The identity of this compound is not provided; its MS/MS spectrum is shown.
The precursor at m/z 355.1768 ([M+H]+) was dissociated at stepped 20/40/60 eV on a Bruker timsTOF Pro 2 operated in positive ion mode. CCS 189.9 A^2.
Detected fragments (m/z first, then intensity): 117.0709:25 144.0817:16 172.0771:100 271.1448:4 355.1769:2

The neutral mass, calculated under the [M+H]+ assumption, is 355.1768 - 1.0073 = 354.1695 Da.
Formula: C19H22N4O3, +0.9 ppm, RDBE 11 (one of 54 candidates at 10 ppm).
Here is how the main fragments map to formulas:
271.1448 C16H19N2O2+, loss of C3H4N2O
172.0771 C11H10NO+, loss of C8H13N3O2
144.0817 C10H10N+, loss of C9H13N3O3
These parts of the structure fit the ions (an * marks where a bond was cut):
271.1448 *C1CC(OC)CN1C(=O)c1cc2c(C)cc(C)cc2[nH]1
172.0771 *C(=O)c1cc2c(C)cc(C)cc2[nH]1
144.0817 *c1cc2c(C)cc(C)cc2[nH]1
Output: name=2-[(2R,4S)-4-methoxy-2-(5-methyl-1,3,4-oxadiazol-2-yl)pyrrolidine-1-carbonyl]-4,6-dimethyl-1H-indole; formula=C19H22N4O3; smiles=COC1CC(c2nnc(C)o2)N(C(=O)c2cc3c(C)cc(C)cc3[nH]2)C1
